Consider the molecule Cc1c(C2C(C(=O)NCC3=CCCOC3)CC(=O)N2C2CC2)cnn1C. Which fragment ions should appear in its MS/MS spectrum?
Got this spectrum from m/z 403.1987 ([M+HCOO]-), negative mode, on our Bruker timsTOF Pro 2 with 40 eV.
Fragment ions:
strong (>30%): 194.081 [C10H12NO3-]
medium (5-30%): 135.092 [C8H11N2-] 166.070
weak (<5%): 161.070 161.072 [C9H9N2O-] 244.107 [C13H14N3O2-] 327.186 [C18H23N4O2-]
Collision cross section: 195.8
